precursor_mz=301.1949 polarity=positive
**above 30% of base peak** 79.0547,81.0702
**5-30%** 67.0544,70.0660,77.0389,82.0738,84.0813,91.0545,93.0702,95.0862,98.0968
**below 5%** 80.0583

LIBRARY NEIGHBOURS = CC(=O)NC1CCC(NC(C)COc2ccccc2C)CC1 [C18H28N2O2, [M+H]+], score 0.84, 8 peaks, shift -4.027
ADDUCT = [M+H]+
NEUTRAL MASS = 300.1871
CANDIDATE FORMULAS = C15H25F5 (-0.1 ppm), C15H28N2O2S (+1.6 ppm), C12H26F2N2O4 (+5.2 ppm), C17H26F2O2 (-8.2 ppm); 14 CHNOPSFCl formulas within 10 ppm
FORMULA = C15H28N2O2S
DIAGNOSTIC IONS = 84.0813 = tetrahydropyridinium (piperidine type)
SMILES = CC1CCC=C(C)C1CN1CCC(NS(C)(=O)=O)CC1
INSTRUMENT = Bruker timsTOF Pro 2
COLLISION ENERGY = 60 eV
CCS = 172.1
